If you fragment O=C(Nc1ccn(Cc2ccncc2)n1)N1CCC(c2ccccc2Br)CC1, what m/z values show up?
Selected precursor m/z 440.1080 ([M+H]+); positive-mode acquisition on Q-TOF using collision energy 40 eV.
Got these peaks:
> 30 % | 201.078 [C10H9N4O+] 240.039 [C11H15BrN+]
5–30 % | 92.050 [C6H6N+] 144.094 [C11H12+]
≤ 5 % | 122.035 [C5H4N3O+] 129.071 [C10H9+] 143.086 [C11H11+] 168.965 [C7H6Br+]
CCS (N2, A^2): 207.3
